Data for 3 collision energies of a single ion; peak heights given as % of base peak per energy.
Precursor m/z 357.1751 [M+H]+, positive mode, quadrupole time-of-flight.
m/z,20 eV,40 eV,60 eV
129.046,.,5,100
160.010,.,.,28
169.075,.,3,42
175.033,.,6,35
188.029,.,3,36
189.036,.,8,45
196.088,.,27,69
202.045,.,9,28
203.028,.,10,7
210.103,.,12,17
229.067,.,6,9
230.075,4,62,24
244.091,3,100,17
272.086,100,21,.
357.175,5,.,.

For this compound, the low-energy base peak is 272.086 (C14H14N3OS+) and the high-energy base peak is 129.046 (C8H5N2+).
{"formula": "C19H24N4OS", "smiles": "CC1CC(NC(=O)CSc2nc3ccccc3nc2N2CCCC2)C1"}
